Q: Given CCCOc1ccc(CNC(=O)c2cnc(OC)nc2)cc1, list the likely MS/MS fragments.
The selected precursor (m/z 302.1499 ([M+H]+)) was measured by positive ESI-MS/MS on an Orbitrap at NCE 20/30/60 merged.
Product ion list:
peaks <- data.frame(mzs = c(55.018, 95.049, 100.039, 107.049, 122.060, 139.050, 149.096, 164.107, 273.123, 302.150),
  intensities = c(7, 6, 6, 100, 19, 41, 17, 47, 7, 84),
  ann = c(NA, "C6H7O+", NA, "C7H7O+", "C7H8NO+", "C6H7N2O2+", "C10H13O+", "C10H14NO+", NA, "C16H20N3O3+"))
